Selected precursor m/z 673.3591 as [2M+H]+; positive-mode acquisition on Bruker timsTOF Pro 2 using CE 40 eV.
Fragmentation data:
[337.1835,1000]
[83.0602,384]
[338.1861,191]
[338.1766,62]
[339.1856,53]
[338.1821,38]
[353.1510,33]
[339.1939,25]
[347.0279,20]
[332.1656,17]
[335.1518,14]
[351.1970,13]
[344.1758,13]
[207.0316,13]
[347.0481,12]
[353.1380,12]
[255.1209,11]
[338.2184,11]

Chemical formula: C17H22F2N4O
Looking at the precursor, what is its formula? C34H45F4N8O2+
How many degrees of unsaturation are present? 8
Which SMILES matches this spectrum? c1c(CNC(=O)NC(c2ccc(F)cc2F)C(C)(C)C)cnn1C
